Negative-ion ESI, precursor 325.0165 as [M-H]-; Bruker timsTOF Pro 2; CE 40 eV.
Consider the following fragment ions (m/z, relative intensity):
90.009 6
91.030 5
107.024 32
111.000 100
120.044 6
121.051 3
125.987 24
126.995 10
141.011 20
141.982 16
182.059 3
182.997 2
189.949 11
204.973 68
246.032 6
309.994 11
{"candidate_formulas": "C11H13Cl2FN2O4 (+0.4 ppm), C12H11ClN4O3S (-0.8 ppm), C19H7N2O2P (-2.3 ppm), C11H9F3O8 (-3.6 ppm), C12H16ClFO3S2 (+7.5 ppm); 110 CHNOPSFCl formulas within 10 ppm", "formula": "C12H11ClN4O3S", "fragments": "204.973 C7H6ClO3S-, 141.011 C7H6ClO-, 111.000 C6H4Cl-", "groups": "methoxy, nitrile, sulfonamide, benzene ring, pyrazole, aryl chloride", "smiles": "COc1ccc(S(=O)(=O)Nc2[nH]nc(C)c2C#N)cc1Cl"}
